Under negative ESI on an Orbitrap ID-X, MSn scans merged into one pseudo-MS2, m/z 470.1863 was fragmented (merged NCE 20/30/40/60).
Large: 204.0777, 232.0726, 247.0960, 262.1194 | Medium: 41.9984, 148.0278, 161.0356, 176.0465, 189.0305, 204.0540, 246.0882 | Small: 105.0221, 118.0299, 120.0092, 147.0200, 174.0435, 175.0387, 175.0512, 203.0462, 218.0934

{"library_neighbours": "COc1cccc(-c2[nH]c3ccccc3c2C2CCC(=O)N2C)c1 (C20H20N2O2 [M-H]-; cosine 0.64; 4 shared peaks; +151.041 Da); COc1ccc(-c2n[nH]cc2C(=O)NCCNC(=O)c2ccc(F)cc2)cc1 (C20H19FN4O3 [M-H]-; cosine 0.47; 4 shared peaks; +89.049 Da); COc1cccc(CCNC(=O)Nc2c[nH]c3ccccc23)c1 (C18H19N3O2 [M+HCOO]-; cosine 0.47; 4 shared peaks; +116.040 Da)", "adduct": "[M-H]-", "neutral_mass": "471.1940", "candidate_formulas": "C21H37ClF2NO2PS (-0.7 ppm), C23H29N5O4S (-1.0 ppm), C16H26F5N9S (-3.5 ppm), C14H30ClN9O7 (-4.4 ppm); 108 CHNOPSFCl formulas within 5 ppm", "formula": "C23H29N5O4S", "groups": "methoxy, tertiary amine, urea, benzene ring, thiophene, pyrimidine", "smiles": "CCN(Cc1nc2cc(OC)c(OC)cc2c(=O)[nH]1)C(=O)NCCN1CCc2sccc2C1"}
